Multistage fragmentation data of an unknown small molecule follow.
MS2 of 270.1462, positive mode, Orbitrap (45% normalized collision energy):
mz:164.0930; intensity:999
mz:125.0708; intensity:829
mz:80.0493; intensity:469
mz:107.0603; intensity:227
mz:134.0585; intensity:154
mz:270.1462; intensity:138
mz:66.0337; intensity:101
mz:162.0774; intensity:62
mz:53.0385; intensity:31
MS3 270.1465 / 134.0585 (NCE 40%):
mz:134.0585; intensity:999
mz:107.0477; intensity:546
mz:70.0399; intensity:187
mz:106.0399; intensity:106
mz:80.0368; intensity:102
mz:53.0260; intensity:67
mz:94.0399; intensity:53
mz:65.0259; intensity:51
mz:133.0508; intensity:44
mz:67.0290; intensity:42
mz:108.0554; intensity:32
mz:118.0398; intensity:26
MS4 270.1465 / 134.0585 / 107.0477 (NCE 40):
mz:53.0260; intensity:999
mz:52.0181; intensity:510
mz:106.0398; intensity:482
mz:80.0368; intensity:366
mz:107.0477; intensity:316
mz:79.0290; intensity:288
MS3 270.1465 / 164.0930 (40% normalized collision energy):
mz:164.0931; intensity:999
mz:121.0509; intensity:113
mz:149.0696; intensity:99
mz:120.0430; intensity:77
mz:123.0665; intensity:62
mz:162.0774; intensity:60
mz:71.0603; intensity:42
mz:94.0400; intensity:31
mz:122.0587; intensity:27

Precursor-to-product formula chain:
C13H16N7+, minus C7H10N3 gives C6H6N4+, minus CHN gives C5H5N3+
C13H16N7+, minus C6H6N2 gives C7H10N5+
adduct	[M+H]+
formula	C13H15N7
smiles	Cc1cnc(Cn2cnc3c(N(C)C)ncnc32)cn1
